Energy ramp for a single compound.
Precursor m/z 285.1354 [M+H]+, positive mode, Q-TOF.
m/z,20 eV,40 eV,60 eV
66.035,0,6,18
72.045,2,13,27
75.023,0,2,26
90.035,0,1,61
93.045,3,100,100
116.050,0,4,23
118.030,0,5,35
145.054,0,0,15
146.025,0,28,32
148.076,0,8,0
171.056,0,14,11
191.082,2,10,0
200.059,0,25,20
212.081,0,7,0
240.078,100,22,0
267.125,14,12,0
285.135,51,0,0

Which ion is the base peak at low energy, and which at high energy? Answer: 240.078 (C13H10N3O2+) and 93.045 (C5H5N2+), respectively.
fragments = 267.125 C15H15N4O+, 240.078 C13H10N3O2+, 191.082 C10H11N2O2+, 171.056 C10H7N2O+, 146.025 C8H4NO2+, 118.030 C7H4NO+, 116.050 C8H6N+, 93.045 C5H5N2+
formula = C15H16N4O2
smiles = Cc1nccc(C(=O)Nc2cccc(C(=O)N(C)C)c2)n1
